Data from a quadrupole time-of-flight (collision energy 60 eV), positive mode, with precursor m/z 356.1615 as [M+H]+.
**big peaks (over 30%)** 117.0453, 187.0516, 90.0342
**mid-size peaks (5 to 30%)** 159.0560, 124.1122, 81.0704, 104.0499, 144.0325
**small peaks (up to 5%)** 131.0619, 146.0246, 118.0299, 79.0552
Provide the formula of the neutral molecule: C19H21N3O4. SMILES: Cc1nc(-c2cccc(C(=O)N3C(C(=O)O)CC4CCCCC43)c2)no1.
